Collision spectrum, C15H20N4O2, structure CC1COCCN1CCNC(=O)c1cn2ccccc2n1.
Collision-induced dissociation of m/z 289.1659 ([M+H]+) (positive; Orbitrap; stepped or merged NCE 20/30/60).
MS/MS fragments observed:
strong (>30%): 188.0818 [C10H10N3O+] 163.0498 144.0552 [C8H6N3+] 289.1658 [C15H21N4O2+]
medium (5-30%): 132.0441 72.0805 [C4H10N+]
weak (<5%): 218.0927 148.0866 [C8H10N3+] 152.0679 97.0646 [C6H9O+] 45.0333 [C2H5O+] 128.1068 [C7H14NO+]
